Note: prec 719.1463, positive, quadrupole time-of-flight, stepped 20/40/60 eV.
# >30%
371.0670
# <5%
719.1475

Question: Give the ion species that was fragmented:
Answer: [2M+Na]+
Question: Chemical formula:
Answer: C14H10F2N6O3
Question: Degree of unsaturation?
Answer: 12
